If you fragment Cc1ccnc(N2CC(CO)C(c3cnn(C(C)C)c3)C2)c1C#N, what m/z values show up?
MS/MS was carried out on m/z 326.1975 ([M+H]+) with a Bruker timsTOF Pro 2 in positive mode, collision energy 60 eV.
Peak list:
m/e	69.046	77.039	79.055	80.050	81.045	90.034	92.050	94.066	102.035	105.045	106.065	107.061	117.045	119.061	121.077	133.076	134.071	135.056	146.072	224.094
rel. int.	3	8	3	14	15	29	23	6	6	3	7	7	68	45	10	5	3	3	100	5
annotation	C3H5N2+	C6H5+	-	C5H6N+	C4H5N2+	C6H4N+	C6H6N+	C6H8N+	C7H4N+	C6H5N2+	C7H8N+	C6H7N2+	C7H5N2+	C7H7N2+	C7H9N2+	C8H9N2+	C7H8N3+	C7H7N2O+	C8H8N3+	C12H10N5+
CCS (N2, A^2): 187.9
